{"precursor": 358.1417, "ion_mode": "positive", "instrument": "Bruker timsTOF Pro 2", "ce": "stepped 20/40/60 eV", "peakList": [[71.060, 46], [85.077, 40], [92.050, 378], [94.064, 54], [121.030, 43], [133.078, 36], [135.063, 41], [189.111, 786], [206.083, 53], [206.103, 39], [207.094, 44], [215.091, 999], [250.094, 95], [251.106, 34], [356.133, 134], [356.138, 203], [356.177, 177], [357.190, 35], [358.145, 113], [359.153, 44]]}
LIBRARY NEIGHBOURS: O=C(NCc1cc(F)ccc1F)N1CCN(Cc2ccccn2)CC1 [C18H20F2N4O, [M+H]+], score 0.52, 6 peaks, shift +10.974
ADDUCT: [M+Na]+
CANDIDATE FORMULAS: C14H21N7OS (-1.0 ppm), C8H20F3N7O4 (-1.2 ppm), C16H22ClN5O (+3.6 ppm), C16H30ClNS2 (+5.0 ppm); 44 CHNOPSFCl formulas within 10 ppm
FORMULA: C14H21N7OS
FRAGMENTS: 215.091 C9H12N4NaO+; 206.103 C9H12N5O+; 189.111 C8H14N4Na+; 135.063 C4H8N4Na+
SMILES: CCCc1nnc(NC(=O)NCc2nnc3n2CCCCC3)s1
NAME: 3-(5-propyl-1,3,4-thiadiazol-2-yl)-1-({5H,6H,7H,8H,9H-[1,2,4]triazolo[4,3-a]azepin-3-yl}methyl)urea
